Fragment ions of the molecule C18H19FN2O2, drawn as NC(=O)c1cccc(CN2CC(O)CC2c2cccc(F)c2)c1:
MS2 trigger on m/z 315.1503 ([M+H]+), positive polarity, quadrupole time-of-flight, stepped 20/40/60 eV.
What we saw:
77.040	7
79.056	8
106.066	23
116.051	3
134.061	100
162.072	3	C10H9FN+
180.083	3	C10H11FNO+
193.098	4	C10H13N2O2+
280.114	2	C18H15FNO+
297.141	31	C18H18FN2O+
315.151	76	C18H20FN2O2+
